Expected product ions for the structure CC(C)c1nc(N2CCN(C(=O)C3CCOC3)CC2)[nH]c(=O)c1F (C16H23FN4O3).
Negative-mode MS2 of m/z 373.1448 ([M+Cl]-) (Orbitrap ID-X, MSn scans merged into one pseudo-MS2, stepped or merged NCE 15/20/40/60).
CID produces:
peak_list = [(41.998, 4), (84.045, 11), (114.055, 19), (196.088, 18), (222.104, 6), (337.168, 100)]
